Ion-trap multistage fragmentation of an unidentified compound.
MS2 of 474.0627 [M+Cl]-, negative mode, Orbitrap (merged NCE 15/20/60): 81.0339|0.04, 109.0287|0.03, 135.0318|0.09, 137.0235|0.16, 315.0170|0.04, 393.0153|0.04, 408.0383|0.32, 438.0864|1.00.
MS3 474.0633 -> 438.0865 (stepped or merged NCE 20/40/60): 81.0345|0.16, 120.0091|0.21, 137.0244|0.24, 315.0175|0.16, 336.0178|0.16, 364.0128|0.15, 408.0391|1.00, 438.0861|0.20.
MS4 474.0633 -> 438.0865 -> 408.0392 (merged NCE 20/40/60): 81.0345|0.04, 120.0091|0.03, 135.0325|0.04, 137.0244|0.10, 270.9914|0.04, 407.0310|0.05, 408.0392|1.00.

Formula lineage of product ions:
C22H18Cl2N3O5- -(ClH)-> C22H17ClN3O5- -(C2H6)-> C20H11ClN3O5-
1. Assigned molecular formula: C22H18ClN3O5
2. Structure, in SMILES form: COc1cc(C(=O)Nc2ccc(Cl)c(-c3nc4ncccc4o3)c2)cc(OC)c1OC
